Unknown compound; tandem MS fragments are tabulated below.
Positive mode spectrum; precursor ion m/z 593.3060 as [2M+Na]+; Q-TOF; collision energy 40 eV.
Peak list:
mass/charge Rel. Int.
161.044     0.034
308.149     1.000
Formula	C15H19N5O
Smiles	Cn1ncnc1CNC(=O)NC1CC(c2ccccc2)C1
